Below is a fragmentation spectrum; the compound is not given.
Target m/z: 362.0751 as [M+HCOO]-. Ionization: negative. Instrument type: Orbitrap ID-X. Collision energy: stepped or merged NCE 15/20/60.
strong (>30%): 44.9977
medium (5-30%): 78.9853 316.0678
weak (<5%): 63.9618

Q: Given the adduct [M+HCOO]-, what is the neutral mass? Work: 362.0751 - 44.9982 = 317.0769 Da.
Formula: C13H19NO4S2, +4.2 ppm, RDBE 5 (one of 30 candidates at 5 ppm).
Formulas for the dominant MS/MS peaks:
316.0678 C13H18NO4S2-, loss of formic acid from the adduct (CH2O2)
78.9853 CH3O2S-, loss of C13H17NO4S
Substructure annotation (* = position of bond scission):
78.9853 *S(C)(=O)=O
Hence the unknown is Cc1cccc(CS(=O)(=O)N2CCC(S(C)(=O)=O)C2)c1, corresponding to C13H19NO4S2.
